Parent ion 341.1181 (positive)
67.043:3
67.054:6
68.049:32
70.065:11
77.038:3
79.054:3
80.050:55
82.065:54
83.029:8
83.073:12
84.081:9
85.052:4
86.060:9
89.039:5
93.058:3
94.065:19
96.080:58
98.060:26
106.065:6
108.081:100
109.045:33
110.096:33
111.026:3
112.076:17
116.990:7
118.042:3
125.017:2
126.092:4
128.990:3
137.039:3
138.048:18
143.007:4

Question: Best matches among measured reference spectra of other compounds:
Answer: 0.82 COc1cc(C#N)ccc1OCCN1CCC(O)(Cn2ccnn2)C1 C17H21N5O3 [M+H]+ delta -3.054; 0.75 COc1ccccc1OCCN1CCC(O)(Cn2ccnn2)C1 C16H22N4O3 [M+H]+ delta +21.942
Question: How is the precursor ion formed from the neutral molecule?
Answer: [M+H]+
Question: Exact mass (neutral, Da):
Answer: 340.1102
Question: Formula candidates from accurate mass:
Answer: C14H25ClO5S (-0.9 ppm), C15H18ClFN4O2 (+1.7 ppm), C15H23ClF2O2S (+9.7 ppm); 81 CHNOPSFCl formulas within 10 ppm
Question: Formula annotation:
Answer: C15H18ClFN4O2
Question: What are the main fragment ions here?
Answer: 108.081 C7H10N+; 96.080 C6H10N+; 80.050 C5H6N+
Question: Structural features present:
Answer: alcohol; tertiary amine; benzene ring; pyrrolidine; aryl fluoride; aryl chloride
Question: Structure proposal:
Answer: OC1(Cn2ccnn2)CCN(CCOc2ccc(F)cc2Cl)C1
Question: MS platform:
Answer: Bruker timsTOF Pro 2
Question: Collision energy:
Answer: 60 eV
Question: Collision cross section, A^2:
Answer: 173.8
